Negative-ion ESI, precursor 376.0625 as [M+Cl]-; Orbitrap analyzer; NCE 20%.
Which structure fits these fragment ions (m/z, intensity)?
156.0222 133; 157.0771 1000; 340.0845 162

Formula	C18H16ClN3O2
Smiles	COc1ccc(Cl)cc1NC(=O)Nc1cc(C)nc2ccccc12
